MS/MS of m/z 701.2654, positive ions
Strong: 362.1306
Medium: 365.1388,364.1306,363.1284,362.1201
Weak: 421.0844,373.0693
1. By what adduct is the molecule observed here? [2M+Na]+
2. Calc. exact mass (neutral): 339.1372
3. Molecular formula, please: C22H17N3O
4. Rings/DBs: 16
5. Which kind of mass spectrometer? Bruker timsTOF Pro 2
6. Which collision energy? 20 eV
7. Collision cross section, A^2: 264.2
